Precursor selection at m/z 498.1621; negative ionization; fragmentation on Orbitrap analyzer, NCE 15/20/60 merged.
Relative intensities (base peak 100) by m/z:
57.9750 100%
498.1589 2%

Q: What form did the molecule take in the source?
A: [M-H]-
Q: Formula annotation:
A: C24H26FN5O4S
Q: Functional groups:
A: amide; tertiary amine; benzene ring; morpholine; aryl fluoride
Q: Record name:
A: N-(2-FLUOROPHENYL)-5-[(4-{[3-(MORPHOLIN-4-YL)PROPYL]CARBAMOYL}PHENOXY)METHYL]-1,3,4-THIADIAZOLE-2-CARBOXAMIDE
Q: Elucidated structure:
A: s1c(COc2ccc(C(=O)NCCCN3CCOCC3)cc2)nnc1C(=O)Nc1ccccc1F
